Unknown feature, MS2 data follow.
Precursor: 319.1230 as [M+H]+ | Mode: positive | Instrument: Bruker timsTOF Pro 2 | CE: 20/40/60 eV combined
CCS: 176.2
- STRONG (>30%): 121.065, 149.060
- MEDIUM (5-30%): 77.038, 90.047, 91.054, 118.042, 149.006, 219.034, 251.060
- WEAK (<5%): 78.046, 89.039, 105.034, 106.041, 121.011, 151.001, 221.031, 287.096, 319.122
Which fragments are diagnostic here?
91.054 = benzyl/tropylium; 77.038 = phenyl
Molecular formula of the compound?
C15H18N4O2S
Index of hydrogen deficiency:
9
Functional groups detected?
ester; methoxy; thioether; benzene ring
Annotation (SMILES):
COC(=O)c1ccc(CSc2nnnn2C2CCCC2)cc1
